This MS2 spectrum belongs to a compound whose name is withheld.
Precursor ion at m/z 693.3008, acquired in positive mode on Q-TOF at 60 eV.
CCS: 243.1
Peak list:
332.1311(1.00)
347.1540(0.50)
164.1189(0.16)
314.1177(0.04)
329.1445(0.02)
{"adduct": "[2M+H]+", "formula": "C17H22N4O2S", "smiles": "CS(=O)c1ccc(C(=O)NCCc2nnc3n2CCCCC3)cc1", "name": "4-methanesulfinyl-N-(2-{5H,6H,7H,8H,9H-[1,2,4]triazolo[4,3-a]azepin-3-yl}ethyl)benzamide"}
